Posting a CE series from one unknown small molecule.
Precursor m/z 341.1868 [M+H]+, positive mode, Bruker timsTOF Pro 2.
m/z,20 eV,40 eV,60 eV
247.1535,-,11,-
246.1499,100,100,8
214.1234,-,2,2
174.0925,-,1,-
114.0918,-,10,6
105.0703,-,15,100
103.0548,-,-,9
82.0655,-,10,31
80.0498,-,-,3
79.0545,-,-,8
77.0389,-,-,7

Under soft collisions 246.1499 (C15H20NO2+) leads; under hard collisions 105.0703 (C8H9+) leads.
Annotate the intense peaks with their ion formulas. 246.1499 C15H20NO2+, 105.0703 C8H9+, 82.0655 C5H8N+. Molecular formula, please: C20H24N2O3. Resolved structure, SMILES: COC1CC(COc2cccnc2)N(C(=O)Cc2ccccc2C)C1. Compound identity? 1-[(2S,4R)-4-methoxy-2-[(pyridin-3-yloxy)methyl]pyrrolidin-1-yl]-2-(2-methylphenyl)ethan-1-one.
